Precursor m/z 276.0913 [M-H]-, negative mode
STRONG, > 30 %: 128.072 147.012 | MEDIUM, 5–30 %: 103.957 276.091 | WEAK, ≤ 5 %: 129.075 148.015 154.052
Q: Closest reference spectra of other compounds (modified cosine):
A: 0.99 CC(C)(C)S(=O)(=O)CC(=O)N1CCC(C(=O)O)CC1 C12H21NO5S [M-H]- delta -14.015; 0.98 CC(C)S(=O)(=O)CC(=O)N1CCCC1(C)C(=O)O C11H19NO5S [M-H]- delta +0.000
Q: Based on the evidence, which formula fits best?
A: C11H19NO5S
Q: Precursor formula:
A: C11H18NO5S-
Q: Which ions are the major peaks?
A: 147.012 C5H7O3S-, 128.072 C6H10NO2-, 103.957 C2O3S-
Q: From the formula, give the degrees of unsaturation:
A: 3
Q: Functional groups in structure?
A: carboxylic acid, amide, sulfone
Q: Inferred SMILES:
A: CC(C)S(=O)(=O)CC(=O)NC1(C(=O)O)CCCC1
Q: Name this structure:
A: 1-[2-(propane-2-sulfonyl)acetamido]cyclopentane-1-carboxylic acid
Q: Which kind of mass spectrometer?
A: Bruker timsTOF Pro 2
Q: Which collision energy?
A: 20/40/60 eV combined
Q: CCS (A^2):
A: 164.2
